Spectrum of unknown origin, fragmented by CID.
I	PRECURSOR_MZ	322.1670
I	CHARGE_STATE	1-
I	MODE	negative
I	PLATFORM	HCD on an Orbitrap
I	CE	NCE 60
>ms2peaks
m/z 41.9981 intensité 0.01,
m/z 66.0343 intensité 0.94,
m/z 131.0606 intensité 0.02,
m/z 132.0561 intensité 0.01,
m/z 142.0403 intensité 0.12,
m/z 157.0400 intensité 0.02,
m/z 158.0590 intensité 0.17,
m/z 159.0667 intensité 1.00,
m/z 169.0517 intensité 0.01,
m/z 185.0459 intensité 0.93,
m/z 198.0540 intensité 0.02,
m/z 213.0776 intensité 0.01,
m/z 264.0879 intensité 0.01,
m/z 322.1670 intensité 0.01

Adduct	[M-H]-
Formula	C18H21N5O
Smiles	CC(C)CC(C(=O)Nc1cccc(-c2ncn[nH]2)c1)n1cccc1
